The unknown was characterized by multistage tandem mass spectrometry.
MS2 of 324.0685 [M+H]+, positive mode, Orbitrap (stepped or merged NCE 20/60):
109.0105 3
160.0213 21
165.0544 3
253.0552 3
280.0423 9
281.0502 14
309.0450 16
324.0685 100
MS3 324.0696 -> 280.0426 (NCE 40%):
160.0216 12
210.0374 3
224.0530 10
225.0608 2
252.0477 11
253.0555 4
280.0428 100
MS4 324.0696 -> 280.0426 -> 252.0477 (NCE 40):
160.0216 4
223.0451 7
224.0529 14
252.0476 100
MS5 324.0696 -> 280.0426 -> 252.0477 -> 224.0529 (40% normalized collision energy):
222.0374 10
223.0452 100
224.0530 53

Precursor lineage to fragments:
C18H14NO3S+ -(C2H4O)-> C16H10NO2S+ -(CO)-> C15H10NOS+ -(CO)-> C14H10NS+
- Anyone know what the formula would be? C18H13NO3S
- Deduced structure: CCc1cc2c(=O)c(-c3nc4ccccc4s3)coc2cc1O
